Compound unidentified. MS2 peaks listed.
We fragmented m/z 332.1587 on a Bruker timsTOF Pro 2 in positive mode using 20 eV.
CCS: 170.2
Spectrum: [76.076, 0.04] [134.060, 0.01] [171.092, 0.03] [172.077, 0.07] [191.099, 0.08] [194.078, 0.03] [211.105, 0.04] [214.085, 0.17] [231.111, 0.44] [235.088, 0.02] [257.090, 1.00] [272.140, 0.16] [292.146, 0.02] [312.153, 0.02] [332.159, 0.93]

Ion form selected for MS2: [M+H]+. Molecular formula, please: C15H20F3N3O2. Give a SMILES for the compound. CC(O)CNC(=O)NC1CCN(c2ccccc2C(F)(F)F)C1.
